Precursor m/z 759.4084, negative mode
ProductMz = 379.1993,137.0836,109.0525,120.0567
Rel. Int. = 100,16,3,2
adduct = [2M-H]-
formula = C19H24N8O
smiles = Cc1nn(-c2nc(C)cc(C)n2)c(C)c1CC(=O)NC1(c2nnc[nH]2)CCC1
instrument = Bruker timsTOF Pro 2
collision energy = 20/40/60 eV combined
ccs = 266.2
